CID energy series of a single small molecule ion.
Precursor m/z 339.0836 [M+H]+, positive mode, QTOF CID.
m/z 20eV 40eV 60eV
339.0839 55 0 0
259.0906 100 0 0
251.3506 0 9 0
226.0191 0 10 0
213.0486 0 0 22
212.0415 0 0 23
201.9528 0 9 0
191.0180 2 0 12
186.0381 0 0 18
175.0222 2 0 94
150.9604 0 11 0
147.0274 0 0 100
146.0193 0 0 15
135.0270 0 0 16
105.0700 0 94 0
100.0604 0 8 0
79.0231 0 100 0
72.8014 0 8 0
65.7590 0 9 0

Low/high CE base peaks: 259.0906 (C14H15N2OS+) / 147.0274 (C9H7S+).
Fragments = 259.0906 C14H15N2OS+, 213.0486 C12H9N2S+, 186.0381 C11H8NS+, 175.0222 C10H7OS+, 147.0274 C9H7S+, 146.0193 C9H6S+, 135.0270 C8H7S+
Formula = C15H18N2O3S2
Smiles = CS(=O)(=O)Cc1c(C(=O)N2CCC(N)C2)sc2ccccc12
